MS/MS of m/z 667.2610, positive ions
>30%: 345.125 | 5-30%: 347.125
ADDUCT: [2M+Na]+
FORMULA: C16H22N2O3S
INSTRUMENT: Bruker timsTOF Pro 2
COLLISION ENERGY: 20 eV
CCS: 251.2
